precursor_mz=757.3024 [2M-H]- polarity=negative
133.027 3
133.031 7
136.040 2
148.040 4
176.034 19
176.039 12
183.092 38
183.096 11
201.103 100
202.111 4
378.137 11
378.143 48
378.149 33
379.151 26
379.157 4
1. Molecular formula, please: C21H21N3O4
2. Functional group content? amide, lactam, benzene ring
3. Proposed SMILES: NC(=O)c1ccccc1OCC(=O)N1c2ccccc2NC(=O)C12CCCC2
4. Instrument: Bruker timsTOF Pro 2
5. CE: 20/40/60 eV combined
6. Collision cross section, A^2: 266.7
